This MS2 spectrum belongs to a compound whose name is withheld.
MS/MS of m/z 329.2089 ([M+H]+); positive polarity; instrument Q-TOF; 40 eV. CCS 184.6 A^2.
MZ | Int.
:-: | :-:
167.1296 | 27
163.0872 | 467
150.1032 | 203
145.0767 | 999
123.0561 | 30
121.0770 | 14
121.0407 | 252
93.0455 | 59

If [M+H]+ is correct, the neutral compound is 329.2089 - 1.0073 = 328.2016 Da.
There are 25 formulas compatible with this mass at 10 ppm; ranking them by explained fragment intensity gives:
C17H24N6O +1.4 ppm, 100%
C14H25FN6O2 -2.1 ppm, 100%
C17H29FN2OS +9.6 ppm, 100%
C19H33ClS +7.5 ppm, 52%
C15H29N4O2P -3.6 ppm, 51%
Equal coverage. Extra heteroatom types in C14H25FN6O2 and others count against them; C17H24N6O stands (+1.4 ppm, RDBE 9).
Identify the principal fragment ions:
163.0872 C9H11N2O+, loss of C8H14N4
150.1032 C8H12N3+, loss of C9H13N3O
145.0767 C9H9N2+, loss of C8H16N4O
121.0407 C6H5N2O+, loss of C11H20N4
93.0455 C5H5N2+, loss of C12H20N4O
For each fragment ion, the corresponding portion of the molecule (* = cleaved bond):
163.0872 *C(=O)c1cccnc1NC(C)C
150.1032 *C1CCCn2nc(CC)nc21
93.0455 *Nc1ncccc1*
Result: N-{2-ethyl-5H,6H,7H,8H-[1,2,4]triazolo[1,5-a]pyridin-8-yl}-2-[(propan-2-yl)amino]pyridine-3-carboxamide | C17H24N6O | n1cccc(C(=O)NC2CCCn3nc(CC)nc32)c1NC(C)C
